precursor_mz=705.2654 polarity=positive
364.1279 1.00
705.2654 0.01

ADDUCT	[2M+Na]+
FORMULA	C18H19N3O4
INSTRUMENT	Bruker timsTOF Pro 2
COLLISION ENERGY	20/40/60 eV combined
CCS	252.8
